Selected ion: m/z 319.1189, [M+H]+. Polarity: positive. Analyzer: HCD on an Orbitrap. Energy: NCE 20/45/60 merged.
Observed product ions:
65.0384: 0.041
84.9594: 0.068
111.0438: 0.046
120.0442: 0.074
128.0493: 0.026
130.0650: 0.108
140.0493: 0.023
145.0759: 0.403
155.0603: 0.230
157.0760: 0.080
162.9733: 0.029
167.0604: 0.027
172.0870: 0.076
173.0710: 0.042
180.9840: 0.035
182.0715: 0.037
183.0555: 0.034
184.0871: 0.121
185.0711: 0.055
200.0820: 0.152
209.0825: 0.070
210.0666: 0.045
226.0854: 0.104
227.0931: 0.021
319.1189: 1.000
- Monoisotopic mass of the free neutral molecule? 318.1117
- The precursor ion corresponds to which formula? C18H15N4O2+
- For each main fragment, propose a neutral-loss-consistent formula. 209.0825 C12H9N4+; 200.0820 C11H10N3O+; 184.0871 C11H10N3+
- How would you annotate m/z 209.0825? C12H9N4+
- What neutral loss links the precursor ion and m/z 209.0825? C6H6O2
- Formula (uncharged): C18H14N4O2
- RDB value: 14
- Chemical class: Organoheterocyclic compounds > Pyrroles > Substituted pyrroles
- Substructures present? phenol, aniline nitrogen, benzene ring, pyrimidine
- Translate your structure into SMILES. Nc1cccc(-c2cc3c(Oc4cccc(O)c4)ncnc3[nH]2)c1
